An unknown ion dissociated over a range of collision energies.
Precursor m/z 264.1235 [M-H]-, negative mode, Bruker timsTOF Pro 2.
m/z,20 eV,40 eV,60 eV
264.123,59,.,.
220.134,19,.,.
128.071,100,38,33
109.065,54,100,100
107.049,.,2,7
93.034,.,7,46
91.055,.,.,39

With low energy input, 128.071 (C6H10NO2-) is the prominent product ion; with high energy input, 109.065 (C7H9O-) is.
{"formula": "C14H19NO4", "name": "1-[3-(5-methylfuran-2-yl)propanoyl]piperidine-3-carboxylic acid", "smiles": "Cc1ccc(CCC(=O)N2CCCC(C(=O)O)C2)o1"}
